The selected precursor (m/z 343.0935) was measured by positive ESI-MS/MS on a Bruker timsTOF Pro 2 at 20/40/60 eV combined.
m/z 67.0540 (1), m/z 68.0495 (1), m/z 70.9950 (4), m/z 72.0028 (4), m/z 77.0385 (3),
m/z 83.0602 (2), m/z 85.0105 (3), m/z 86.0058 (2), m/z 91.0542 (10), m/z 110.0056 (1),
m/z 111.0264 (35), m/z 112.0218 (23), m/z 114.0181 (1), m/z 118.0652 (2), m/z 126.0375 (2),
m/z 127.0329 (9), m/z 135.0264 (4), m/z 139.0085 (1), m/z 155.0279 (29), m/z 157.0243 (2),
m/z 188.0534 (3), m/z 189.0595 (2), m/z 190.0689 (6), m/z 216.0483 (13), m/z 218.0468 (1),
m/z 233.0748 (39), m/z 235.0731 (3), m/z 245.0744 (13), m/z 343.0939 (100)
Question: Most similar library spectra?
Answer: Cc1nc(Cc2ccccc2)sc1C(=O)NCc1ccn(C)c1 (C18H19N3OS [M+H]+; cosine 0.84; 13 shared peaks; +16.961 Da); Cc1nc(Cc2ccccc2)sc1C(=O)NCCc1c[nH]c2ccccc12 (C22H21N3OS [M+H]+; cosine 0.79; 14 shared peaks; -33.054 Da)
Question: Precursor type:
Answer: [M+H]+
Question: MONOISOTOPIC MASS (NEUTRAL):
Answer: 342.0861
Question: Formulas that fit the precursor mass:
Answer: C18H18N2OS2 (+0.5 ppm), C12H15ClN6O4 (+5.5 ppm), C16H15N4O3P (-5.7 ppm), C20H16F2OS (-8.1 ppm); 102 CHNOPSFCl formulas within 10 ppm
Question: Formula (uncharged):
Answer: C18H18N2OS2
Question: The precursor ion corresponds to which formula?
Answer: C18H19N2OS2+
Question: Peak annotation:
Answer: 233.0748 C12H13N2OS+; 155.0279 C6H7N2OS+; 111.0264 C6H7S+
Question: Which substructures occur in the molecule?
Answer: amide, benzene ring, thiophene, thiazole
Question: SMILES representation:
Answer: c1ccccc1Cc1nc(C)c(C(=O)NCc2sccc2C)s1
Question: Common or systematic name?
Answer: 2-benzyl-4-methyl-N-[(3-methylthiophen-2-yl)methyl]-1,3-thiazole-5-carboxamide
